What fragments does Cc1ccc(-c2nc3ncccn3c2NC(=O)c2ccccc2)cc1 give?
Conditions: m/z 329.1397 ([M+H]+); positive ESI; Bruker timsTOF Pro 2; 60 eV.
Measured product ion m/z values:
+++ (over 30%): 77.039 [C6H5+] / 105.034 [C7H5O+]
++ (5 to 30%): 79.029 / 80.037 / 118.065 / 130.066 / 145.076 / 182.072 / 196.088 [C12H10N3+] / 223.099 [C13H11N4+]
+ (up to 5%): 93.070 [C7H9+] / 224.106
Ion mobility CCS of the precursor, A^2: 180.8
